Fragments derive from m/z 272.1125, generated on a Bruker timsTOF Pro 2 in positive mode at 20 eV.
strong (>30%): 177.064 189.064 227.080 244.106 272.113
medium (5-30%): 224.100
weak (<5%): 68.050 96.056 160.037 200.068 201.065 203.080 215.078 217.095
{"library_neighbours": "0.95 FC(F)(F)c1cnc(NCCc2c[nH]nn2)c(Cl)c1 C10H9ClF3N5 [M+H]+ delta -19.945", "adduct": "[M+H]+", "candidate_formulas": "C12H17NO6 (-1.3 ppm), C11H12F3N5 (+2.7 ppm), C10H16F3NO4 (+7.7 ppm), C6H15F2N7OS (+9.4 ppm); 20 CHNOPSFCl formulas within 10 ppm", "formula": "C11H12F3N5", "fragments": "189.064 C8H8F3N2+; 177.064 C7H8F3N2+; 96.056 C4H6N3+", "rdbe": "7", "groups": "pyridine, trifluoromethyl", "smiles": "c1(C(F)(F)F)cnc(NCCc2c[nH]nn2)c(C)c1"}
